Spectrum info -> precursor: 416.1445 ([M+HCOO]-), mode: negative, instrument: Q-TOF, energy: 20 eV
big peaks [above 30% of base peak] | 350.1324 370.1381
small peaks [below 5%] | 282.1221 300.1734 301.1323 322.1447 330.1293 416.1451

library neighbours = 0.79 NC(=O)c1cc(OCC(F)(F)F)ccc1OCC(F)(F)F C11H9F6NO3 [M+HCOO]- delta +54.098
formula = C17H20F3N3O3
smiles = O=C(NC1CC1)C1CCCN(C(=O)c2ccc(OCC(F)(F)F)cn2)C1
